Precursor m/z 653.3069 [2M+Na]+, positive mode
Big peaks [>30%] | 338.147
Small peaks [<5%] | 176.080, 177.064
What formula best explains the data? C17H21N3O3
Which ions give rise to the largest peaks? 338.147 C17H21N3NaO3+
Output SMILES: Cc1cc(C)n(CC(=O)NC(c2ccccc2)C(C)C(=O)O)n1
Exam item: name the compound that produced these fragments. 3-[2-(3,5-dimethyl-1H-pyrazol-1-yl)acetamido]-2-methyl-3-phenylpropanoic acid
Which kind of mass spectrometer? Bruker timsTOF Pro 2
Energy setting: 20/40/60 eV combined
CCS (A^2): 248.4
